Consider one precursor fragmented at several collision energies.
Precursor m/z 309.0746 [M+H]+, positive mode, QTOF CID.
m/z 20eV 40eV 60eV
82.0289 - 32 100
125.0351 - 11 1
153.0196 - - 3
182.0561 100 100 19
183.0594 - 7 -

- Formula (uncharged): C13H13ClN4O3
- What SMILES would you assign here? Cn1c(N)c(C(=O)Nc2cccc(Cl)c2)c(=O)n(C)c1=O
